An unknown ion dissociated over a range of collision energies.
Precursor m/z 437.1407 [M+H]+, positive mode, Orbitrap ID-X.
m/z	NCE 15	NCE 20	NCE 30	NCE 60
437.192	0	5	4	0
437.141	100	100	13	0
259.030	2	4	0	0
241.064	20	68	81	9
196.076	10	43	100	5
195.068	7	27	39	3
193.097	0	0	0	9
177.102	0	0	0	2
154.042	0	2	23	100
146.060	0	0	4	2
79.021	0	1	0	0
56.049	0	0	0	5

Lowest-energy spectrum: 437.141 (C20H26ClN4O3S+) on top. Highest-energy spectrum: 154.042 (C8H9ClN+) on top.
fragments	241.064 C10H13N2O3S+; 195.068 C10H12ClN2+; 154.042 C8H9ClN+
formula	C20H25ClN4O3S
smiles	c12cc(S(=O)(=O)N3CCN(c4ccc(Cl)cc4)CC3)cn1CCCN(CC)C2=O
name	8-{[4-(4-CHLOROPHENYL)PIPERAZIN-1-YL]SULFONYL}-2-ETHYL-1H,2H,3H,4H,5H-PYRROLO[1,2-A][1,4]DIAZEPIN-1-ONE
